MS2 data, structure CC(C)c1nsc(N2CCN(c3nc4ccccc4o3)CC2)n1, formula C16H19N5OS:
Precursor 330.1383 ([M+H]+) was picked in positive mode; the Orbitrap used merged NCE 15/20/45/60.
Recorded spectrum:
# strong [30-100%]
330.1382
# medium [5-30%]
101.0166 127.0323 134.0599 161.0708 170.0746
# weak [0-5%]
74.0058 100.0214 102.0371 135.0551 187.0865 229.1085
